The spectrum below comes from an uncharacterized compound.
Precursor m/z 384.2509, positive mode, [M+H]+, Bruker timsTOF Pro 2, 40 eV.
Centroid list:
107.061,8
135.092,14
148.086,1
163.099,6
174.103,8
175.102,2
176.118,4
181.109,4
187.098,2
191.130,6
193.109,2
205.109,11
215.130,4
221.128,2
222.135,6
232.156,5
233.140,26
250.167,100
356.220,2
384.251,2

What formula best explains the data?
C20H29N7O
Structure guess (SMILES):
CNC(=O)c1nc(C)c(C)c(N2CCC(NCc3cc(C4CCC4)[nH]n3)C2)n1
